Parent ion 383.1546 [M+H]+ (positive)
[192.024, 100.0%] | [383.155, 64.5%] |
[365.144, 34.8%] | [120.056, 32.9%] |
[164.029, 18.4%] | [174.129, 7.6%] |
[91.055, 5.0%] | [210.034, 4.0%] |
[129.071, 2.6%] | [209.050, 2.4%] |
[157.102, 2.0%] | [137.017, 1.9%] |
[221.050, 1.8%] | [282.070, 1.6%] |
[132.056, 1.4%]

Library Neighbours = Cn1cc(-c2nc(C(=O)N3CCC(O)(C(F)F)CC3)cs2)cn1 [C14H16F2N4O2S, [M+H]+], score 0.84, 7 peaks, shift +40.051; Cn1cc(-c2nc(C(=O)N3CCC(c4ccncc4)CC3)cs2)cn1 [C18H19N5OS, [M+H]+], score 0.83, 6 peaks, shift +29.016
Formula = C20H22N4O2S
Smiles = Cn1cc(-c2nc(C(=O)N3CCCC(CO)(c4ccccc4)C3)cs2)cn1
Name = {1-[2-(1-methyl-1H-pyrazol-4-yl)-1,3-thiazole-4-carbonyl]-3-phenylpiperidin-3-yl}methanol
Instrument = Bruker timsTOF Pro 2
Collision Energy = stepped 20/40/60 eV
Ccs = 190.2
